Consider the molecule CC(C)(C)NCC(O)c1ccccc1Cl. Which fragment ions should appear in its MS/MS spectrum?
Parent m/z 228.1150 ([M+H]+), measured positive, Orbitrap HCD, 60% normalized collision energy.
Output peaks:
strong (>30%): 119.073 118.065 91.054
medium (5-30%): 154.042 117.058 57.070
weak (<5%): 137.016 102.046
